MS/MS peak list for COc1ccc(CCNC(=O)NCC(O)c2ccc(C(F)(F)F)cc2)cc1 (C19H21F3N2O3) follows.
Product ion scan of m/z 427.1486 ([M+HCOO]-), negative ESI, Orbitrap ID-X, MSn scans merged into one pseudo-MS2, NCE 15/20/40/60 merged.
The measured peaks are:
dominant [> 30 %]: 187.037 [C9H6F3O-]; 44.998; 381.142 [C19H20F3N2O3-]. intermediate [5–30 %]: 145.027 [C7H4F3-]; 59.025 [CH3N2O-]; 155.031 [C8H5F2O-]; 175.037 [C8H6F3O-]; 427.148; 41.998 [CNO-]; 230.043; 41.003 [C2HO-]; 247.069. minor [≤ 5 %]: 186.053 [C9H7F3N-]; 202.048 [C9H7F3NO-].
